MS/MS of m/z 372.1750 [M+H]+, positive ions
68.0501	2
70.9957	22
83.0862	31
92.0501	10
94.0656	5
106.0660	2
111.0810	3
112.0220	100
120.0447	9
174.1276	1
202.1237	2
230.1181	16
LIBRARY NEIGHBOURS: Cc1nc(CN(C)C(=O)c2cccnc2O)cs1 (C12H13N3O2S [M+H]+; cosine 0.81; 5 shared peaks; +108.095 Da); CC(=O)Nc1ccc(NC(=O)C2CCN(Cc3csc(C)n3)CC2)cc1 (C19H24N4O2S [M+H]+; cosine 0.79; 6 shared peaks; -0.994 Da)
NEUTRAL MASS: 371.1667
FORMULA: C20H25N3O2S
FRAGMENTS: 230.1181 C14H16NO2+; 112.0220 C5H6NS+; 83.0862 C6H11+
SMILES: Cc1ncc(CN(C)C(=O)c2cccc(NC(=O)C3CCCCC3)c2)s1
INSTRUMENT: Bruker timsTOF Pro 2
COLLISION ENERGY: 60 eV
CCS: 189.3
